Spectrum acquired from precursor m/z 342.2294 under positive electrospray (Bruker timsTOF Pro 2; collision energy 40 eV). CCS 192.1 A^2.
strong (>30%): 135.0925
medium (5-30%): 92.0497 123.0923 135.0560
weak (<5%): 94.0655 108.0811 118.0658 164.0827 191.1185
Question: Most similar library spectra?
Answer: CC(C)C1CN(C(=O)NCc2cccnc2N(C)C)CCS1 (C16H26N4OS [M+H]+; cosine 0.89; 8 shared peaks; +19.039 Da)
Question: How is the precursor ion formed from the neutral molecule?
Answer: [M+H]+
Question: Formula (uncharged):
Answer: C19H27N5O
Question: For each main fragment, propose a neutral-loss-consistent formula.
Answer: 164.0827 C8H10N3O+; 135.0925 C8H11N2+; 135.0560 C7H7N2O+; 123.0923 C7H11N2+; 92.0497 C6H6N+
Question: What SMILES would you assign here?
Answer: CN(C)c1ncccc1CNC(=O)c1cc(C2CC2)nn1C(C)(C)C
